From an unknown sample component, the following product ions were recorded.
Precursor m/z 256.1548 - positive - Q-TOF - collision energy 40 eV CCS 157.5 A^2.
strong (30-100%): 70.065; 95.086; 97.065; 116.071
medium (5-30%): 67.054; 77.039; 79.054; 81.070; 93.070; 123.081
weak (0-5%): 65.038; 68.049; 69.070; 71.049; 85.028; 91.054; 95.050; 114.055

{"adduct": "[M+H]+", "formula": "C13H21NO4", "smiles": "O=C(O)C1CCCN1C(=O)CCC1CCCOC1"}
